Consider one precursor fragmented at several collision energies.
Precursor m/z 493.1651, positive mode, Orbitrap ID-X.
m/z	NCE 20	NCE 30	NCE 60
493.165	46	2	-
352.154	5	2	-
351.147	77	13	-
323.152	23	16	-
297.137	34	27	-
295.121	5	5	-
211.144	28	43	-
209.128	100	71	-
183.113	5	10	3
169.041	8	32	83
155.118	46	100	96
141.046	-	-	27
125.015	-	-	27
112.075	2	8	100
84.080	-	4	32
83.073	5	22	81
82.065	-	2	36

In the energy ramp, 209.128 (C11H17N2O2+) starts as the base peak and 112.075 (C6H10NO+) ends as it.
ADDUCT: [M+H]+
FRAGMENTS: 351.147 C18H24ClN2O3+, 323.152 C17H24ClN2O2+, 297.137 C15H22ClN2O2+, 211.144 C11H19N2O2+, 209.128 C11H17N2O2+, 169.041 C9H10ClO+, 155.118 C8H15N2O+, 141.046 C8H10Cl+
FORMULA: C25H30Cl2N2O4
SMILES: Cc1cc(Cl)ccc1OC(C)C(=O)N1CCCN(C(=O)C(C)Oc2ccc(Cl)cc2C)CC1
